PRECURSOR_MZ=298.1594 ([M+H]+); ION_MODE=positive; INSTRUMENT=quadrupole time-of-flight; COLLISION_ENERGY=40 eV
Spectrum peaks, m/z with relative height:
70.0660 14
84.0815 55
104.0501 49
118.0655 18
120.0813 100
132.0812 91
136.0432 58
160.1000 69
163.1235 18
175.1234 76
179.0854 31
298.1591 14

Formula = C14H23N3O2S
Smiles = O=S(=O)(CC)NCCN1CCN(c2ccccc2)CC1
